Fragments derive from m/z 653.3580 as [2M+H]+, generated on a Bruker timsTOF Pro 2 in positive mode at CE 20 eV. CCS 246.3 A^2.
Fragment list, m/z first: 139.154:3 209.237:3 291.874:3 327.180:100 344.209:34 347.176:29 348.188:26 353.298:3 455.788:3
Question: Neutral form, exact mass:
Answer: 326.1743
Question: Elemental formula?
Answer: C18H22N4O2
Question: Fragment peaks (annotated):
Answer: 327.180 C18H23N4O2+
